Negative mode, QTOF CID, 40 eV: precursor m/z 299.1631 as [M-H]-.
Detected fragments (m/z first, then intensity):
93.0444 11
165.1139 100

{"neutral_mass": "300.1699", "candidate_formulas": "C15H20N6O (+1.7 ppm), C14H24F4O2 (-2.9 ppm), C13H25N4O2P (-3.8 ppm), C20H22F2 (+4.7 ppm); 22 CHNOPSFCl formulas within 10 ppm", "formula": "C15H20N6O", "rdbe": "9", "name": "3-(1H-imidazol-2-yl)-4-methyl-N-(5-methylpyridin-3-yl)piperazine-1-carboxamide", "smiles": "Cc1cncc(NC(=O)N2CCN(C)C(c3ncc[nH]3)C2)c1"}
